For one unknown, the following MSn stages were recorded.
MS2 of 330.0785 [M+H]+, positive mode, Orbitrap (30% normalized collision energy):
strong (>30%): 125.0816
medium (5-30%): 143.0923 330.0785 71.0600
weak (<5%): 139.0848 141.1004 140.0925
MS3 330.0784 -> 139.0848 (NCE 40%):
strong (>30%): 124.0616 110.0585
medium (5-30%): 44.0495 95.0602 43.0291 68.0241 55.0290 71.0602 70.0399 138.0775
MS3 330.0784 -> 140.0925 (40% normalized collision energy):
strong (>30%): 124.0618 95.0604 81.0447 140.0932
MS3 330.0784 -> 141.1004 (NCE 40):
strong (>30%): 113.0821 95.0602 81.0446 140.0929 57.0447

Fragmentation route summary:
C12H17ClN5O2S+ -(C7H8ClO2S)-> C5H9N5+
C12H17ClN5O2S+ -(C7H7ClO2S)-> C5H10N5+
C12H17ClN5O2S+ -(C7H6ClO2S)-> C5H11N5+
Formula	C12H16ClN5O2S
Smiles	Cc1cc(S(=O)(=O)NCc2nc(N(C)C)n[nH]2)ccc1Cl
